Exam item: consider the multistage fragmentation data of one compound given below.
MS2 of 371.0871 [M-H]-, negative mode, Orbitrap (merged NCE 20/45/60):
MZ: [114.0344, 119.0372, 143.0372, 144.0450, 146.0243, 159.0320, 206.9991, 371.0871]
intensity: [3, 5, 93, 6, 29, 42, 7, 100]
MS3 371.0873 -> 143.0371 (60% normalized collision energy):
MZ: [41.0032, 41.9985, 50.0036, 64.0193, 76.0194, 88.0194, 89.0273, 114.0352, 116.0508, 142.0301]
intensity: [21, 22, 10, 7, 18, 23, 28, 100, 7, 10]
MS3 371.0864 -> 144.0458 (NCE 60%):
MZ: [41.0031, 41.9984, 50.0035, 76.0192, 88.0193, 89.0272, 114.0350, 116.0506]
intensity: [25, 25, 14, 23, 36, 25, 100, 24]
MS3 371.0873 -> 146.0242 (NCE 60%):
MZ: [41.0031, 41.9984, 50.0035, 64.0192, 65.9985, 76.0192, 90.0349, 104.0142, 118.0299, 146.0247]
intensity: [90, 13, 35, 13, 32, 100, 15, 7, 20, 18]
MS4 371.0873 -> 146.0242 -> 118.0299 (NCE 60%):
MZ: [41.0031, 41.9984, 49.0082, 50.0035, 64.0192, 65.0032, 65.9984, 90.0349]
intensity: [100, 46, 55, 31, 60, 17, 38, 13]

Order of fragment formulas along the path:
C19H16FN2O3S- -(C10H11FNO2S)-> C9H5NO-
C19H16FN2O3S- -(C10H10FNO2S)-> C9H6NO-
{"formula": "C19H17FN2O3S", "smiles": "Cc1cc(F)cc2c1CN(S(=O)(=O)c1ccc3[nH]c(=O)ccc3c1)CC2"}
